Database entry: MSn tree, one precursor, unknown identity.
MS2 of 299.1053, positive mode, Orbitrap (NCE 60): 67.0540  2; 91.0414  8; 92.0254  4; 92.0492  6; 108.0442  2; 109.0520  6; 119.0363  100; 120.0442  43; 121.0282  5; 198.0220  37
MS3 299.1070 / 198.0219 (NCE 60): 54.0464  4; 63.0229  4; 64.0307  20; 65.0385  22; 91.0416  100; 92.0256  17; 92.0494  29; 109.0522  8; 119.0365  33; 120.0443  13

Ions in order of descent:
C13H19N2O4S+, minus C5H11NO gives C8H8NO3S+
{"adduct": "[M+H]+", "formula": "C13H18N2O4S", "smiles": "CS(=O)(=O)Nc1ccc(C(=O)NCC2(O)CCC2)cc1"}
